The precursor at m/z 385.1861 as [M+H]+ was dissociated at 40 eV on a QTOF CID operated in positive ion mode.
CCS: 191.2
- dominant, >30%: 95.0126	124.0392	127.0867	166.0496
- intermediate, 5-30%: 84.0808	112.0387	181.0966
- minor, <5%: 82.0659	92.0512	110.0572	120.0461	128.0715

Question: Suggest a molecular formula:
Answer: C20H24N4O4
Question: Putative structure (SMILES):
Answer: C1(NC(=O)CCNC(=O)c2ccco2)CCN(C(=O)Nc2ccccc2)CC1
